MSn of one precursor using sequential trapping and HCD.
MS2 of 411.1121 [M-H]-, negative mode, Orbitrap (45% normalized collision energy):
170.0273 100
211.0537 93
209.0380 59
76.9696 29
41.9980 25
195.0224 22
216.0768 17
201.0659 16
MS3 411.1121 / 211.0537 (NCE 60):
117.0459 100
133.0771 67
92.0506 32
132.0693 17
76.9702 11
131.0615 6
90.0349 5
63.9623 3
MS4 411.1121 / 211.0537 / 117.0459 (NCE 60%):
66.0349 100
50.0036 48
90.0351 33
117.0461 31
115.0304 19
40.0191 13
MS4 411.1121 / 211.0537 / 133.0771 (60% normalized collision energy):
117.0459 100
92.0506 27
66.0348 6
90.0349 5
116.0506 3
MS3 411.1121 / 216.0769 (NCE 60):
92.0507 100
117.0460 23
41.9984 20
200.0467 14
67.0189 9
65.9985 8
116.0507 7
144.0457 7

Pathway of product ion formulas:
C20H19N4O4S-, minus C11H8N2O2 gives C9H11N2O2S-, minus CH2O2S gives C8H9N2-
Which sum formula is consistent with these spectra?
C20H20N4O4S
Canonical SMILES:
CC(=NNC(=O)c1c(-c2ccccc2)noc1C)c1ccc(NS(C)(=O)=O)cc1
